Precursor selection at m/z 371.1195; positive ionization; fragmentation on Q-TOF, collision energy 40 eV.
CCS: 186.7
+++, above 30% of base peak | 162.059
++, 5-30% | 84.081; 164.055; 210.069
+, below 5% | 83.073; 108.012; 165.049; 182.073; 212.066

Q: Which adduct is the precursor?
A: [M+H]+
Q: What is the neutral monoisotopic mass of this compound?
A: 370.1118
Q: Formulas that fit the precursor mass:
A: C17H23ClN2O3S (+1.2 ppm), C13H13F3N8O2 (+2.3 ppm), C16H12F2N8O (+5.4 ppm), C11H21F3O10 (+9.6 ppm); 128 CHNOPSFCl formulas within 10 ppm
Q: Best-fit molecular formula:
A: C17H23ClN2O3S
Q: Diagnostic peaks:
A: 84.081 = tetrahydropyridinium (piperidine type)
Q: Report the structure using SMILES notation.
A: CS(=O)(=O)N1CCCCC1C(=O)N1CCC(c2ccc(Cl)cc2)C1
